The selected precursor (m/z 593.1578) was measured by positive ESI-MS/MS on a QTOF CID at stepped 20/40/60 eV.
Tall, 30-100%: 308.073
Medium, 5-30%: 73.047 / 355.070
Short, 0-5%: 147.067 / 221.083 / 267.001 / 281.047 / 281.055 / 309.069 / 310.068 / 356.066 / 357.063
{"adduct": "[2M+Na]+", "formula": "C13H16FNO3S", "name": "N-[(4-fluoro-3-methylphenyl)methyl]-1,1-dioxo-1lambda6-thiolane-3-carboxamide", "smiles": "c1cc(F)c(C)cc1CNC(=O)C1CCS(=O)(=O)C1"}
